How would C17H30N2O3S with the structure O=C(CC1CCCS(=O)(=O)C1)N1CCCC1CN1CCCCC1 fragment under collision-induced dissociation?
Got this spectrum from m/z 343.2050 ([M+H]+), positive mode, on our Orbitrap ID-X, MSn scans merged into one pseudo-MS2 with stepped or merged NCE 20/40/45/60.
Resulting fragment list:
<mzs>258.1161 343.2044 84.0808 164.1072 147.0475 178.1229 192.1385 150.0915</mzs>
<intensities>1.00 0.72 0.36 0.12 0.09 0.08 0.06 0.05</intensities>
<label>"C12H20NO3S+" "C17H31N2O3S+" "C5H10N+" "C10H14NO+" "C6H11O2S+" "C11H16NO+" "C12H18NO+" "C9H12NO+"</label>
